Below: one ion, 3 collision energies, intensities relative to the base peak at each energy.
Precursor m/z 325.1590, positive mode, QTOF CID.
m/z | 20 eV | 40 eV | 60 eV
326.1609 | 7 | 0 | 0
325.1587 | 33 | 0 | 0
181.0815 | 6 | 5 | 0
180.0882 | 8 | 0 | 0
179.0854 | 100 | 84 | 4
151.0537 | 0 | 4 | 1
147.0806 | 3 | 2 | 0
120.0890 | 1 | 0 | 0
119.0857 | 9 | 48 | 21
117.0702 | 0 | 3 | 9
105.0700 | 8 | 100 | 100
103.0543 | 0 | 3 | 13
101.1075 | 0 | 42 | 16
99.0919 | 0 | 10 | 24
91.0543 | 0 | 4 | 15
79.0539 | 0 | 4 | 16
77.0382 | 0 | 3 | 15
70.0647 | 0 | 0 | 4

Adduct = [M+H]+
Fragments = 119.0857 C9H11+, 105.0700 C8H9+, 103.0543 C8H7+, 101.1075 C5H13N2+, 99.0919 C5H11N2+, 91.0543 C7H7+, 79.0539 C6H7+, 77.0382 C6H5+
Formula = C16H24N2O3S
Name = 1-(4-methanesulfonyl-1,4-diazepan-1-yl)-3-(4-methylphenyl)propan-1-one
Smiles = Cc1ccc(CCC(=O)N2CCCN(S(C)(=O)=O)CC2)cc1
